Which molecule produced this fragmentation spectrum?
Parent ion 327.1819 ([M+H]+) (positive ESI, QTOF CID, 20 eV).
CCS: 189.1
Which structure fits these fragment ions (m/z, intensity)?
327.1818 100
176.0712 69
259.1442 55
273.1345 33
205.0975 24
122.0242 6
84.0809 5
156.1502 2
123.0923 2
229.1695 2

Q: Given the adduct [M+H]+, what is the neutral mass? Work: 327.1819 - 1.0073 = 326.1746 Da.
Q: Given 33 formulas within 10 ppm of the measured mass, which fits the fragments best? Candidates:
C10H24ClFN8O +0.2 ppm, 83%
C9H24FN8O2P +0.7 ppm, 97%
C11H22N10S -1.0 ppm, 96%
C18H22N4O2 +1.1 ppm, 100%
C13H25F3N4S -1.8 ppm, 96%
Formula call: C18H22N4O2 | +1.1 ppm | RDBE 10
Fragment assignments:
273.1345 C14H17N4O2+, loss of C4H6
259.1442 C15H19N2O2+, loss of C3H4N2
205.0975 C11H13N2O2+, loss of C7H10N2
176.0712 C10H10NO2+, loss of C8H13N3
122.0242 C6H4NO2+, loss of C12H19N3
84.0809 C5H10N+, loss of C13H13N3O2; tetrahydropyridinium (piperidine type)
Which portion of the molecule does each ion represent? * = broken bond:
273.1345 *Oc1ccc(C(=O)N2CCCC(n3ccnc3)C2)cn1
259.1442 *C1CCCN(C(=O)c2ccc(OCC3CC3)nc2)C1
176.0712 *C(=O)c1ccc(OCC2CC2)nc1
122.0242 *Oc1ccc(C(*)=O)cn1
Final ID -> O=C(c1ccc(OCC2CC2)nc1)N1CCCC(n2ccnc2)C1 | C18H22N4O2
